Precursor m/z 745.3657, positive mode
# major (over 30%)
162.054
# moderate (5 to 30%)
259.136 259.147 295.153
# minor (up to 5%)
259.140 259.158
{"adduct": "[2M+H]+", "formula": "C19H24N4O4", "rdbe": "10", "smiles": "COCc1nc(C2CCCCCN2C(=O)c2cccc(NC(C)=O)c2)no1", "instrument": "Bruker timsTOF Pro 2", "collision_energy": "60 eV", "ccs": "270.9"}
